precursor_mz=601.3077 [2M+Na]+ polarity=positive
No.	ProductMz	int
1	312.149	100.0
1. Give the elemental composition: C16H20FN3O
2. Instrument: Bruker timsTOF Pro 2
3. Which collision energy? 60 eV
4. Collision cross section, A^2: 238.4
